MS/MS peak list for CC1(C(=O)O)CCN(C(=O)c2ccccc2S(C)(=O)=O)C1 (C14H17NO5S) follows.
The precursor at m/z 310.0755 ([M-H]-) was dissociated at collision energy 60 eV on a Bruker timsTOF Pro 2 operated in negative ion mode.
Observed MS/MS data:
m/z	Abundance	ion
63.9625	30	O2S-
78.9859	100	CH3O2S-
93.0342	7	C6H5O-
128.0731	3	C6H10NO2-
155.0134	3
180.9975	6	C8H5O3S-
CCS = 172.4
